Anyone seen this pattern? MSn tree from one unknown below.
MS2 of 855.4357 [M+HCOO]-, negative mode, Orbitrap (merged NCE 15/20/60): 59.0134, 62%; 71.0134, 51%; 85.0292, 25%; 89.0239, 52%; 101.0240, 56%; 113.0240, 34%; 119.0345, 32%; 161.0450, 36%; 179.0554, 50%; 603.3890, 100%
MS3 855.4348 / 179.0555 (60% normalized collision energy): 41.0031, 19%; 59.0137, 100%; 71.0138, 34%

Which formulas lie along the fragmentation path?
C43H67O17-, minus C37H56O11 gives C6H11O6-
Q: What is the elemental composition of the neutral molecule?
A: C42H66O15
Q: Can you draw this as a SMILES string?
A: CC1CCC2(C(=O)OC3OC(CO)C(O)C(O)C3O)CCC3(C(=O)O)C(=CCC4C5(C)CCC(OC6OC(CO)C(O)C(O)C6O)C(C)(C)C5CCC43C)C2C1C
